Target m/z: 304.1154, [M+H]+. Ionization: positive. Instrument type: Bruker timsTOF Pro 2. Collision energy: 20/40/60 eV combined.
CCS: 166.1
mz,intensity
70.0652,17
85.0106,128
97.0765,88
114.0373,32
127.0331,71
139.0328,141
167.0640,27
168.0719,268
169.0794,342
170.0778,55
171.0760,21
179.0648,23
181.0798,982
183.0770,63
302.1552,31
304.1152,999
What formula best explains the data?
C12H21N3O2S2
Molecular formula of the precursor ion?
C12H22N3O2S2+
Calc. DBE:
4
Predicted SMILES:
S(=O)(=O)(CCC)NCCc1csc(N2CCCC2)n1
Putative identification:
N-{2-[2-(pyrrolidin-1-yl)-1,3-thiazol-4-yl]ethyl}propane-1-sulfonamide
